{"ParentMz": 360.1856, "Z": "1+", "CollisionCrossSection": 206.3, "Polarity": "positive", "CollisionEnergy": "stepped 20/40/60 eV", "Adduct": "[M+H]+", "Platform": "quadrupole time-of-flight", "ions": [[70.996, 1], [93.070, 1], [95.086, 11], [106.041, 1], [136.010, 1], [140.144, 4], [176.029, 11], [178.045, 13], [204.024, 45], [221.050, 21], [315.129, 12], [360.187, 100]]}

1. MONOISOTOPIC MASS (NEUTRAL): 359.1780
2. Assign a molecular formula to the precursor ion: C18H26N5OS+
3. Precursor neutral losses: C2H7N (dimethylamine or ethylamine) to 315.129
4. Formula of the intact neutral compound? C18H25N5OS
5. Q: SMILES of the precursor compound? C1CC(NC(=O)c2sc(-c3ncccn3)nc2C)CCC1CN(C)C
